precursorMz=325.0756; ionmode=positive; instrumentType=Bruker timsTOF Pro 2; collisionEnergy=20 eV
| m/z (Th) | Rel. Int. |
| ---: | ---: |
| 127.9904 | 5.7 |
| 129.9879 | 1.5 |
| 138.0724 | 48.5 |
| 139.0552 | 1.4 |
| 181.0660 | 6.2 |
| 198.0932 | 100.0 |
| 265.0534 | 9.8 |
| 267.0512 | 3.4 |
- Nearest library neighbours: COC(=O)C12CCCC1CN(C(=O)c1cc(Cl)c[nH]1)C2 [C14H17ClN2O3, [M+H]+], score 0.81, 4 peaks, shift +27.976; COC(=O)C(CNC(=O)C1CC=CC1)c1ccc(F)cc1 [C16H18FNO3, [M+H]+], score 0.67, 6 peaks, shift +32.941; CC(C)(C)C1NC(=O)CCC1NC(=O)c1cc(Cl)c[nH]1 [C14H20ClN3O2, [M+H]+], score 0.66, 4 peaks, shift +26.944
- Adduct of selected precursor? [M+H]+
- MONOISOTOPIC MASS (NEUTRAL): 324.0677
- Formulas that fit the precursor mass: C15H14ClFN2O3 (+1.9 ppm), C16H17FO2S2 (+9.0 ppm), C13H13ClF4N2O (+9.5 ppm), C7H15F3N4O5S (-9.9 ppm); 92 CHNOPSFCl formulas within 10 ppm
- Which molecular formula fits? C15H14ClFN2O3
- Which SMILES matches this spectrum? c1c(Cl)c[nH]c1C(=O)NC(Cc1ccc(F)cc1)C(=O)OC
